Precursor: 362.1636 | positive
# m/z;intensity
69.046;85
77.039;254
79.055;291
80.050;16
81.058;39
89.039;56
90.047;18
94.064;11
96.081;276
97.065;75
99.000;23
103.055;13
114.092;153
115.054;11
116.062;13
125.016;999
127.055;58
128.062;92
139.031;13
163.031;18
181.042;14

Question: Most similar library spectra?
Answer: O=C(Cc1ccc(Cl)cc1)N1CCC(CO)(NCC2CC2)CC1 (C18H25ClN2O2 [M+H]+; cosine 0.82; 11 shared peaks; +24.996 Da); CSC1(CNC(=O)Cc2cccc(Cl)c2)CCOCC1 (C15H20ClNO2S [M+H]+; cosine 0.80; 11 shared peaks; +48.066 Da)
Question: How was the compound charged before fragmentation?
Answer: [M+H]+
Question: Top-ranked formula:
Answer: C19H24ClN3O2
Question: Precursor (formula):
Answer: C19H25ClN3O2+
Question: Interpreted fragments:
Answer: 125.016 C7H6Cl+; 96.081 C6H10N+; 79.055 C6H7+
Question: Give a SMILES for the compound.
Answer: O=C(CCCc1ccccc1Cl)NC1CC(Cn2cccn2)CC1O
Question: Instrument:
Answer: Bruker timsTOF Pro 2
Question: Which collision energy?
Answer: 60 eV
Question: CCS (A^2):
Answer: 181.2
